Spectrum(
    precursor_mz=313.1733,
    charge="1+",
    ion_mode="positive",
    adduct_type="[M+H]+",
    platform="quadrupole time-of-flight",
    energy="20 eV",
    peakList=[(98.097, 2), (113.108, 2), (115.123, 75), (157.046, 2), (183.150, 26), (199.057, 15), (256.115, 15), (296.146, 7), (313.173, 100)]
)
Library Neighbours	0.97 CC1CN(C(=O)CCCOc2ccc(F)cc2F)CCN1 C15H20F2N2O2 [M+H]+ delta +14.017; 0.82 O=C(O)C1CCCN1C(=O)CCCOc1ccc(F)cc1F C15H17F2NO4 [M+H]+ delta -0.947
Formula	C16H22F2N2O2
Precursor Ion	C16H23F2N2O2+
Fragments	199.057 C10H9F2O2+; 183.150 C10H19N2O+; 115.123 C6H15N2+
Groups	amide, secondary amine, benzene ring, piperazine, aryl fluoride
Smiles	CC1CN(C(=O)CCCOc2ccc(F)cc2F)CC(C)N1
